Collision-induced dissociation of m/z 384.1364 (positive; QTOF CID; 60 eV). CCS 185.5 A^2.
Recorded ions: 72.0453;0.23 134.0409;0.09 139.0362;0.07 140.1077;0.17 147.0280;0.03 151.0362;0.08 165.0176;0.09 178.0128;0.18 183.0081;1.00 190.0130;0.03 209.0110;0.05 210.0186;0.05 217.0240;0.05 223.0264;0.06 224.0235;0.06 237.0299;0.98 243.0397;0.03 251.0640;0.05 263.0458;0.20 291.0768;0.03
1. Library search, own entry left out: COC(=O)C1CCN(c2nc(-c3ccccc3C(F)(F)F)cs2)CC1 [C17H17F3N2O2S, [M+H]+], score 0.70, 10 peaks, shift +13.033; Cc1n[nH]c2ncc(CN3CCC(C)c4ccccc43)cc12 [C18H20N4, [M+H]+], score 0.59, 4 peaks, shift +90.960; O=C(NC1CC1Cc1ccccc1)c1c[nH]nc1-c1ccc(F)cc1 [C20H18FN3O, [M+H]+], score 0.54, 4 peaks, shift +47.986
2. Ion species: [M+H]+
3. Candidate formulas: C14H23ClF5NO3 (+1.2 ppm), C18H20F3N3OS (+3.1 ppm), C18H15F2N7O (-3.9 ppm), C11H22ClN7O6 (-7.5 ppm), C18H26NO4PS (-7.5 ppm); 119 CHNOPSFCl formulas within 10 ppm
4. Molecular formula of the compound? C18H20F3N3OS
5. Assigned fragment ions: 209.0110 C10H5F2NS+, 140.1077 C8H14NO+, 72.0453 C3H6NO+
6. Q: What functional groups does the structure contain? amide, benzene ring, piperidine, thiazole, trifluoromethyl
7. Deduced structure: CN(C)C(=O)C1CCN(c2nc(-c3ccccc3C(F)(F)F)cs2)CC1
